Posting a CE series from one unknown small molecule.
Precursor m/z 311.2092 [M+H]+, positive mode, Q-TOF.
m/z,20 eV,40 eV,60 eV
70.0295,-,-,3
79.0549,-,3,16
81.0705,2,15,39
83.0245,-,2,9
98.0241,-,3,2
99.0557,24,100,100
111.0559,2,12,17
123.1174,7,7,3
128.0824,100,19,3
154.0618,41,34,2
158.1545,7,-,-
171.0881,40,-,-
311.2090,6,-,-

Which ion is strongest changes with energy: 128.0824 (C5H10N3O+) at the low end, 99.0557 (C4H7N2O+) at the high end.
- Empirical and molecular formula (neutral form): C15H26N4O3
- Output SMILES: Cc1noc(CCNC(=O)NC(C)(CO)C2CCCCC2)n1
- Name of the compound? 1-(2-cyclohexyl-1-hydroxypropan-2-yl)-3-[2-(3-methyl-1,2,4-oxadiazol-5-yl)ethyl]urea
